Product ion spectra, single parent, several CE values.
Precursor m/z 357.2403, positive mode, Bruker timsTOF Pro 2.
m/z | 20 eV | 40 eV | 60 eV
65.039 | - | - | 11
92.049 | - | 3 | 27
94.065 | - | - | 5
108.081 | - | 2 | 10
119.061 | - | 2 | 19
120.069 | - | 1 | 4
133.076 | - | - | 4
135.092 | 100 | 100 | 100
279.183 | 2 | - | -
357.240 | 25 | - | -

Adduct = [M+H]+
Fragments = 135.092 C8H11N2+, 119.061 C7H7N2+, 92.049 C6H6N+
Formula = C19H28N6O
Smiles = CCN1C(=O)CC(CNCc2cnccc2N(C)C)C1c1nccn1C
